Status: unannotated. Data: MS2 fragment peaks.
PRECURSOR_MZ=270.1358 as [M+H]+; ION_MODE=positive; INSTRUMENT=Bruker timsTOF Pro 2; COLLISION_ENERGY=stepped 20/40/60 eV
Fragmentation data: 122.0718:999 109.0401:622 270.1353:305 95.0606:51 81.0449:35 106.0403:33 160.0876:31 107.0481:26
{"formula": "C14H15N5O", "smiles": "CN(C(=O)c1ccnn1C)c1nc2ccccc2n1C", "name": "N,1-dimethyl-N-(1-methyl-1H-1,3-benzodiazol-2-yl)-1H-pyrazole-5-carboxamide"}
